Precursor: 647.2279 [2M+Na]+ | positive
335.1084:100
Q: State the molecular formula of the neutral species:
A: C14H15F3N4O
Q: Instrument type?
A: Bruker timsTOF Pro 2
Q: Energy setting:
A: stepped 20/40/60 eV
Q: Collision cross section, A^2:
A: 225.4
